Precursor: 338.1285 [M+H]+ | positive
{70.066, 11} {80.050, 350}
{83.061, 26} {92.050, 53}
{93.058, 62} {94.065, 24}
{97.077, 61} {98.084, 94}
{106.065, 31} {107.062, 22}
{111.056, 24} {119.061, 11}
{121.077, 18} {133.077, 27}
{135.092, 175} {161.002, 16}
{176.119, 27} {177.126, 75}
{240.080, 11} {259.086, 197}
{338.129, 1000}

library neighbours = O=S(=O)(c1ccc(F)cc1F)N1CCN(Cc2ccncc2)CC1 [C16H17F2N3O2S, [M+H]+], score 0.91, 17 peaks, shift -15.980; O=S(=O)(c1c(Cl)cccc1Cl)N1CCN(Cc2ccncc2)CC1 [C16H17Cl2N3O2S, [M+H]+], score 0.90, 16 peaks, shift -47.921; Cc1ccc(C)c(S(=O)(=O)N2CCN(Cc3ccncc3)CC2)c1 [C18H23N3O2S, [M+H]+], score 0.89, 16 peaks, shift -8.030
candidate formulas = C14H16F5N3O (-0.4 ppm), C14H19N5O3S (+1.1 ppm), C12H24N3O4PS (-3.8 ppm), C12H21F5NO2P (-5.3 ppm), C21H20ClNO (-6.3 ppm); 59 CHNOPSFCl formulas within 10 ppm
formula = C14H19N5O3S
precursor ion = C14H20N5O3S+
groups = tertiary amine, sulfonamide, pyridine, piperazine
smiles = Cc1onc(N)c1S(=O)(=O)N1CCN(Cc2ccncc2)CC1
instrument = Bruker timsTOF Pro 2
collision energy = 20/40/60 eV combined
ccs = 172.2
